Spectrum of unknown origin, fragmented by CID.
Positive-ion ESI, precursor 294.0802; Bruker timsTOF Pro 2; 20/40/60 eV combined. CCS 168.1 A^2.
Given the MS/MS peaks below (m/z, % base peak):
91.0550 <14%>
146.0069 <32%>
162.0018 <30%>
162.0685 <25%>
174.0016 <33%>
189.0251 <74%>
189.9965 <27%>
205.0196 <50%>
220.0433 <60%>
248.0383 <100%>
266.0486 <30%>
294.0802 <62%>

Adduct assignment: [M+H]+. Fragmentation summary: 248.0383 C12H10NO3S+; 220.0433 C11H10NO2S+; 189.0251 C10H7NOS+. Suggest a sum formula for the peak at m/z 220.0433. C11H10NO2S+. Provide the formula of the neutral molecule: C14H15NO4S. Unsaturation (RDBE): 8. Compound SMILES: CCOC(=O)c1nc(-c2ccc(OC)c(OC)c2)cs1. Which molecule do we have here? ethyl 4-(3,4-dimethoxyphenyl)-1,3-thiazole-2-carboxylate.
